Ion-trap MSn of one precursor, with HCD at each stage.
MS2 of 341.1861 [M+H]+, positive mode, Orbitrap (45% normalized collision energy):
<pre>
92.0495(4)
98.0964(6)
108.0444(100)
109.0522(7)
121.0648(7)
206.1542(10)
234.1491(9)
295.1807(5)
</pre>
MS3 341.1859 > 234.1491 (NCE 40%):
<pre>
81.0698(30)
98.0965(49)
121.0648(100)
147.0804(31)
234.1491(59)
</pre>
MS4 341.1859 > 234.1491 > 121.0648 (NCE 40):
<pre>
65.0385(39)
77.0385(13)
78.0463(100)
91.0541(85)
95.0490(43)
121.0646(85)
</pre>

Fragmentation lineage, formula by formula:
C20H25N2O3+ -(C6H5NO)-> C14H20NO2+ -(C6H11NO)-> C8H9O+
Formula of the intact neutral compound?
C20H24N2O3
SMILES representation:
OC(C(=O)N1CCC(Cc2ccc(OC)cc2)CC1)c1cccnc1
